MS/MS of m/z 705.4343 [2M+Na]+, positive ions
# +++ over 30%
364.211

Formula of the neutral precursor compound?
C19H27N5O
Exercise: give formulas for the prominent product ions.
364.211 C19H27N5NaO+
MS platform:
Bruker timsTOF Pro 2
CE:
40 eV
Collision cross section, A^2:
266.2
